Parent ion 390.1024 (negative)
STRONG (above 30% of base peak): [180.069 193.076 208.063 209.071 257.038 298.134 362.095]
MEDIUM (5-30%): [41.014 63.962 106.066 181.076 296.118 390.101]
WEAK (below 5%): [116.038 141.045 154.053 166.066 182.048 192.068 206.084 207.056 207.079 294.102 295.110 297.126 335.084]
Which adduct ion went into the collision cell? [M-H]-. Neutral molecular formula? C20H17N5O2S. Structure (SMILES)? Cc1ccccc1NS(=O)(=O)c1ccc(-c2ccc(-n3cnnn3)cc2)cc1. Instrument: Orbitrap ID-X, MSn scans merged into one pseudo-MS2. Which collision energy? merged NCE 20/30/40/60.
